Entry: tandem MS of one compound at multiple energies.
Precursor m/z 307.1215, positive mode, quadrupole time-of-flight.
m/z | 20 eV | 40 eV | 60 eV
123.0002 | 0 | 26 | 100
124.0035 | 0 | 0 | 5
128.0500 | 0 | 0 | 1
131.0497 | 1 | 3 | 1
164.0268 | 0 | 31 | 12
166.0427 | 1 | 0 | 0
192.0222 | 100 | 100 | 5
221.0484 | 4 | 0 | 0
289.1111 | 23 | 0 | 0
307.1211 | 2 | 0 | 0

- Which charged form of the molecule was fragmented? [M+H]+
- Which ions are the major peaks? 289.1111 C16H18ClN2O+, 192.0222 C10H7ClNO+, 164.0268 C9H7ClN+
- From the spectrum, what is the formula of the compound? C16H19ClN2O2
- Proposed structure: c1ccc2c(Cl)c(C(=O)NCC3CCCC3O)n(C)c2c1
